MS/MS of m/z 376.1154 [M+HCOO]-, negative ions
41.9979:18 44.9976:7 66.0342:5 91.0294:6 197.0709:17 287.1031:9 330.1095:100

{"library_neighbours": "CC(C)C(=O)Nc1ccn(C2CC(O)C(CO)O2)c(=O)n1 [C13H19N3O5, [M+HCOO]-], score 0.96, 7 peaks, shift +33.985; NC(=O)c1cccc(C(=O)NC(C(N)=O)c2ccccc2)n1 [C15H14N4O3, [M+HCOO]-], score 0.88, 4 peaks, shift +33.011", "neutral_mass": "331.1168", "formula": "C16H17N3O5", "fragments": "330.1095 C16H16N3O5-, 287.1031 C15H15N2O4-, 41.9979 CNO-", "groups": "amide, alcohol, benzene ring, pyrimidine", "smiles": "C1C(O)C(CO)OC1n1ccc(NC(=O)c2ccccc2)nc1=O", "name": "N4-Benzoyl-2'-deoxycytidine", "instrument": "Orbitrap ID-X", "collision_energy": "merged NCE 15/20/60"}
